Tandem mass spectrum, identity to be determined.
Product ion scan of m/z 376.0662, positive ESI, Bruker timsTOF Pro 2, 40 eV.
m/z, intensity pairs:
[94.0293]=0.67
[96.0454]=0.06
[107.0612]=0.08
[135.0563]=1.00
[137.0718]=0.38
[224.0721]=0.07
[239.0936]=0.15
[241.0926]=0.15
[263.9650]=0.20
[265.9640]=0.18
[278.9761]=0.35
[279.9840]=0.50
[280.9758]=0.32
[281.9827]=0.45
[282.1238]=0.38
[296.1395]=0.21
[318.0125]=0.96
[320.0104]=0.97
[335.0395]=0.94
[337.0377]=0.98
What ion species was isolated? [M+H]+
Which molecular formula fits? C17H18BrN3O2
Predicted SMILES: Cc1ncc(C(=O)N2CC(C)(C)Oc3cc(Br)ccc32)c(C)n1
